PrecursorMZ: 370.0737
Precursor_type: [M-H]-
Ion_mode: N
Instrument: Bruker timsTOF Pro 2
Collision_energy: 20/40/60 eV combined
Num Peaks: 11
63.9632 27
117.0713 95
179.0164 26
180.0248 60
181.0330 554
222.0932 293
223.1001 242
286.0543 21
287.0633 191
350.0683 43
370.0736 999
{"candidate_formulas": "C17H16F3NO3S (+1.8 ppm), C21H14N3O2P (-3.7 ppm), C10H19ClF4N3O3P (+5.7 ppm); 132 CHNOPSFCl formulas within 10 ppm", "formula": "C17H16F3NO3S", "fragments": "350.0683 C17H14F2NO3S-; 287.0633 C15H13NO3S-; 181.0330 C9H9O2S-; 117.0713 C9H9-", "rdbe": "9", "groups": "aniline nitrogen; sulfonamide; benzene ring; trifluoromethyl", "smiles": "O=S(=O)(Nc1ccccc1OCC(F)(F)F)c1ccc2c(c1)CCC2"}
